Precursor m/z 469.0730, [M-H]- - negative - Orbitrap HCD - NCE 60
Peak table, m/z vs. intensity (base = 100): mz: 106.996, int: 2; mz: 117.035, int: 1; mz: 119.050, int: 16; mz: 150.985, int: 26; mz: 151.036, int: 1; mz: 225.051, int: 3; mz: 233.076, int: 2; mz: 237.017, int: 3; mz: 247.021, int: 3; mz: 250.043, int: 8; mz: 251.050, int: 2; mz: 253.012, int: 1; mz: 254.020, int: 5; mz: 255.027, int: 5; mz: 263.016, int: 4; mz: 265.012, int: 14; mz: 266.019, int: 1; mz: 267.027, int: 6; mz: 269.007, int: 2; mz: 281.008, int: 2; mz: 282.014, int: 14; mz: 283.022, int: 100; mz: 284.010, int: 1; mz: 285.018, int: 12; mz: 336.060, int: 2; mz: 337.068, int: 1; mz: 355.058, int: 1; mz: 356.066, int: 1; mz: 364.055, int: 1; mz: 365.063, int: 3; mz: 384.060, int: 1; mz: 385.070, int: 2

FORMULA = C25H17F3O4S
PRECURSOR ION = C25H16F3O4S-
CLASS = Cinnamic acids and derivatives / Cinnamic acids
SMILES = CC(F)(F)c1cc(F)ccc1-c1sc2cc(O)ccc2c1Oc1ccc(C=CC(=O)O)cc1
